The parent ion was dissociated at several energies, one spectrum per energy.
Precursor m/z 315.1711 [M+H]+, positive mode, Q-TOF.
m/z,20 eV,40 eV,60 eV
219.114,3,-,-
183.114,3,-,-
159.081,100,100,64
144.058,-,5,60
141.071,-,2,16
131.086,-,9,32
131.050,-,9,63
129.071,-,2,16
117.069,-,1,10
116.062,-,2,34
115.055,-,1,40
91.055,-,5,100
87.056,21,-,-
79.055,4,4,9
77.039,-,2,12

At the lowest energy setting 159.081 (C11H11O+) is the base peak; at the highest, 91.055 (C7H7+) is.
formula	C18H22N2O3
name	3-[(1S,4R)-4-(hydroxymethyl)cyclopent-2-en-1-yl]-1-[(1R)-1-(3-methyl-1-benzofuran-2-yl)ethyl]urea
smiles	Cc1c(C(C)NC(=O)NC2C=CC(CO)C2)oc2ccccc12
